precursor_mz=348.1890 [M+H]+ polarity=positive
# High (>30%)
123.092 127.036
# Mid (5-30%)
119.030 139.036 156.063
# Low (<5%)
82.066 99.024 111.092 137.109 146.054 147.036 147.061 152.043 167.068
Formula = C19H23F2N3O
Precursor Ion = C19H24F2N3O+
Smiles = C(=O)(CCc1c(C)nn(C)c1C)NC1(c2ccc(F)cc2F)CCC1
Instrument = Bruker timsTOF Pro 2
Collision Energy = 60 eV
Ccs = 173.1
